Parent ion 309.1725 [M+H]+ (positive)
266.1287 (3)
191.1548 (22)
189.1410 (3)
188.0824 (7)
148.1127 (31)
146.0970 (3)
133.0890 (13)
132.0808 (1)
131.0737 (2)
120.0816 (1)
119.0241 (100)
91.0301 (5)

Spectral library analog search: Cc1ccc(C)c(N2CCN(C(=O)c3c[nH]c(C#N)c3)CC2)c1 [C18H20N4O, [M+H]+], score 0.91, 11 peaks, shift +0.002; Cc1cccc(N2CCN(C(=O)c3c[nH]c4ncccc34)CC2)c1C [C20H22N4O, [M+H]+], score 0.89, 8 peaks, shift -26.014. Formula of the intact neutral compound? C18H20N4O. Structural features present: amide, aniline nitrogen, nitrile, benzene ring, piperazine. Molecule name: 4-[4-(2,3-dimethylphenyl)piperazine-1-carbonyl]-1H-pyrrole-2-carbonitrile. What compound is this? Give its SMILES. c1cc(C)c(C)c(N2CCN(C(=O)c3c[nH]c(C#N)c3)CC2)c1. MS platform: Bruker timsTOF Pro 2. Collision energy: 40 eV.
